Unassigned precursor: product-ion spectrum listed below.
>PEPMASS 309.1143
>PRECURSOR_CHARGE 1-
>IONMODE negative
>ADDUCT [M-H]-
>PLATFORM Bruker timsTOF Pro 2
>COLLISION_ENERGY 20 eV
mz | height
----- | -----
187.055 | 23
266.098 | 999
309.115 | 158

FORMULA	C12H18N6O2S
NAME	1-cyclopropyl-5-({[1-methyl-5-(propan-2-yl)-1H-imidazol-2-yl]sulfonyl}methyl)-1H-1,2,3,4-tetrazole
SMILES	n1nnn(C2CC2)c1CS(=O)(=O)c1ncc(C(C)C)n1C
